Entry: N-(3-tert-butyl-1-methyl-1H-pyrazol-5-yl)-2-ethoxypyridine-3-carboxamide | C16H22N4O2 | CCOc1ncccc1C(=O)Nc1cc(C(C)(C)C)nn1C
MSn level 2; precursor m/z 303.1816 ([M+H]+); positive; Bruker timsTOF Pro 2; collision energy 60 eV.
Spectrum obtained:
# > 30 %
94.029 [C5H4NO+] / 122.024 [C6H4NO2+]
# 5–30 %
66.034 [C4H4N+] / 78.034 [C5H4N+] / 80.050 [C5H6N+] / 98.072 [C4H8N3+] / 124.039 [C6H6NO2+] / 150.055 [C8H8NO2+]
# ≤ 5 %
67.018 / 104.050 [C7H6N+] / 106.029 [C6H4NO+] / 138.103 [C7H12N3+] / 154.134 [C8H16N3+]
CCS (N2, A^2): 178.3
